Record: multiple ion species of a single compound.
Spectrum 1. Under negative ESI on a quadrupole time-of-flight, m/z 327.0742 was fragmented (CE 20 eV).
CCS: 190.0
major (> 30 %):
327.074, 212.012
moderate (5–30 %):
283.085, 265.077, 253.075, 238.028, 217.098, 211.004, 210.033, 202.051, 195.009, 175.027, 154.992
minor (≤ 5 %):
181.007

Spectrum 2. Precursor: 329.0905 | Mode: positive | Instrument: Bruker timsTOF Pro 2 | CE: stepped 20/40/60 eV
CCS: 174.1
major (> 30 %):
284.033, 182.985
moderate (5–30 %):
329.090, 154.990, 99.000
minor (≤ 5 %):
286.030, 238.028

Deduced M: 328.0815 from 327.0742 as [M-H]-; 328.0832 from 329.0905 as [M+H]+.
FORMULA	C14H17ClN2O5
FRAGMENTS	from the [M+H]+ precursor, 284.033 C12H11ClNO5+, 182.985 C8H4ClO3+, 154.990 C7H4ClO2+, 99.000 C5H4Cl+
SMILES	O1COc2cc(C(=O)N(CCN(C)C)CC(=O)O)cc(Cl)c21
